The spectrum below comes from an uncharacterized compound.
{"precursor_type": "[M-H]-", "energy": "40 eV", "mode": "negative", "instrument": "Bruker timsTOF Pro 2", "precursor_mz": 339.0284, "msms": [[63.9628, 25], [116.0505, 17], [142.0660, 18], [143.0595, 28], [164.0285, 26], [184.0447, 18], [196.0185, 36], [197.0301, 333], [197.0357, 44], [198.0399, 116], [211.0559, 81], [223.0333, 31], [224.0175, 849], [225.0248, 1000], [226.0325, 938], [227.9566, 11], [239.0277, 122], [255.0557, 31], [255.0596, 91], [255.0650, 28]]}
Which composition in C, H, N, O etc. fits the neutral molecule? C14H13FN2O3S2. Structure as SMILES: c1csc(C(=O)N2CCc3ccc(S(=O)(=O)NC)cc32)c1F.
